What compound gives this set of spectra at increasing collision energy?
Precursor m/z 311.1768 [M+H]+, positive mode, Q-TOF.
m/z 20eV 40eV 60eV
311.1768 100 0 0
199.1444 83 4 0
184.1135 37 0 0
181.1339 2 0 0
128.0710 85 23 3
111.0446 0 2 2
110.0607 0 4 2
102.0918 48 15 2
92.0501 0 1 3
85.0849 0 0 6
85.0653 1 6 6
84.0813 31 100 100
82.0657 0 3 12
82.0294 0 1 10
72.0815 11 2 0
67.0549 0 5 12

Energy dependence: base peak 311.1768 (C16H24FN2O3+) at low CE -> 84.0813 (C5H10N+) at high CE.
Fragments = 199.1444 C10H19N2O2+; 184.1135 C10H15FNO+; 128.0710 C6H10NO2+; 102.0918 C5H12NO+; 84.0813 C5H10N+; 82.0657 C5H8N+; 72.0815 C4H10N+; 67.0549 C5H7+
Formula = C16H23FN2O3
Smiles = CCC(CNC(=O)N1CCCC(O)C1)Oc1ccccc1F
